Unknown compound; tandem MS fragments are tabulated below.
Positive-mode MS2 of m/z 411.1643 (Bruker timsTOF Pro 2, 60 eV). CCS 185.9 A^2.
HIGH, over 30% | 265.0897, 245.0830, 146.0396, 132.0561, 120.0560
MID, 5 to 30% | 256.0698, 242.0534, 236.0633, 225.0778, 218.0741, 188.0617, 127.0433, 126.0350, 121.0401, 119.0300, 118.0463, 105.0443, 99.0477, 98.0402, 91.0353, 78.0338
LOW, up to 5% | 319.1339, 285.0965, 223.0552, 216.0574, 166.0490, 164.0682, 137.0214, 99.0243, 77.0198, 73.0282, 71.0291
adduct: [M+H]+
formula: C19H21F3N4O3
groups: amide; pyridine; pyrrolidine; trifluoromethyl
smiles: O=C(CCOCC1CC1)N1CCC(c2nc(-c3cccnc3)no2)(C(F)(F)F)C1
